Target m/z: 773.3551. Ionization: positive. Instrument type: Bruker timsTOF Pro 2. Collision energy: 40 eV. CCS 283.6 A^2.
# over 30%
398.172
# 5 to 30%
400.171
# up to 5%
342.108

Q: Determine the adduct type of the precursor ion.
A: [2M+Na]+
Q: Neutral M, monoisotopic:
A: 375.1826
Q: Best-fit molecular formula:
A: C19H26ClN5O
Q: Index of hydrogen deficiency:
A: 9
Q: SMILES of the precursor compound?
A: CC(C)(C)n1cnc(C(=O)NCC(c2cccc(Cl)c2)N2CCCC2)n1
